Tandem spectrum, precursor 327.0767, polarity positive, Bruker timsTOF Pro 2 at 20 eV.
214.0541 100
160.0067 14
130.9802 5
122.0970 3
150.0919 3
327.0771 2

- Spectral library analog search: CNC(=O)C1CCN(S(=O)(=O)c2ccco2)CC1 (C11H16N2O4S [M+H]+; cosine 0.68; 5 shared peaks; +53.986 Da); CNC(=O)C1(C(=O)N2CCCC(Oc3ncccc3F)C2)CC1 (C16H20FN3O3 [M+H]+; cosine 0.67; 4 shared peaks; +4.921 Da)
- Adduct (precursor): [M+H]+
- Give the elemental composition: C12H14N4O5S
- Determine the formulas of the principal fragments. 214.0541 C9H12NO3S+, 160.0067 C5H6NO3S+, 130.9802 C4H3O3S+
- Unsaturation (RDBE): 8
- Tentative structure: O=C(O)c1cn(C2CCCN(S(=O)(=O)c3ccco3)C2)nn1
- Chemical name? 1-[1-(furan-2-sulfonyl)piperidin-3-yl]-1H-1,2,3-triazole-4-carboxylic acid
